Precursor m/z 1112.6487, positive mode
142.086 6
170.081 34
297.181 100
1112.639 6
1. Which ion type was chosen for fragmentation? [M+H]+
2. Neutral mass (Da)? 1111.6417
3. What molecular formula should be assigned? C57H89N7O15
4. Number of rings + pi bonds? 17
5. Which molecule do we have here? Didemnin B
6. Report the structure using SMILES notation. CC1OC(=O)C(Cc2ccc(OC)cc2)N(C)C(=O)C2CCCN2C(=O)C(CC(C)C)NC(=O)C(C)C(=O)C(C(C)C)OC(=O)CC(O)C(C(C)CC)NC(=O)C1NC(=O)C(CC(C)C)N(C)C(=O)C1CCCN1C(=O)C(C)O
7. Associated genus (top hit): Trididemnum
8. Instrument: Orbitrap ID-X
9. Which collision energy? NCE 20%
